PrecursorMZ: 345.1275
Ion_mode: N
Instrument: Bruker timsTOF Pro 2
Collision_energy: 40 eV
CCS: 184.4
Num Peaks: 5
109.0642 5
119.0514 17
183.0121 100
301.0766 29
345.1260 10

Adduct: [M-H]-
Candidate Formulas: C18H22N2O3S (-1.0 ppm), C12H21F3N2O6 (-1.1 ppm), C26H18O (-2.9 ppm), C15H23FN2O4S (-4.3 ppm); 80 CHNOPSFCl formulas within 10 ppm
Formula: C18H22N2O3S
Fragments: 301.0766 C16H15NO3S-, 183.0121 C8H7O3S-, 119.0514 C8H7O-
Rdbe: 9
Groups: tertiary amine; aniline nitrogen; sulfonamide; benzene ring
Smiles: c1cc(S(=O)(=O)Nc2cc(CN(C)C)ccc2C)cc2c1OCC2
